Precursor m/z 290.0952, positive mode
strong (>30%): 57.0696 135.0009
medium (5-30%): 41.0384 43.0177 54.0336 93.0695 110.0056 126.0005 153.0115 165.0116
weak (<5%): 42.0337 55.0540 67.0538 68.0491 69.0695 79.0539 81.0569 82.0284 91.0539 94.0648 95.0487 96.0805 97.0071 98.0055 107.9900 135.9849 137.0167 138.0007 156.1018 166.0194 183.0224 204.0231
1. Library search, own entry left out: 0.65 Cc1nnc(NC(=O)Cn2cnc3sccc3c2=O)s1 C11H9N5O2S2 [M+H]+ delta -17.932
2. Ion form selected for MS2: [M+H]+
3. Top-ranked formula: C14H15N3O2S
4. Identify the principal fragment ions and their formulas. 165.0116 C7H5N2OS+; 153.0115 C6H5N2OS+; 135.9849 C6H2NOS+; 135.0009 C6H3N2S+; 82.0284 C4H4NO+; 57.0696 C4H9+; 54.0336 C3H4N+; 41.0384 C3H5+
5. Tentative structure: CC(C)(C)c1cc(Cn2cnc3sccc3c2=O)no1
6. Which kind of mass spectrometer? Orbitrap ID-X
7. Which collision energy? 60% (normalized)
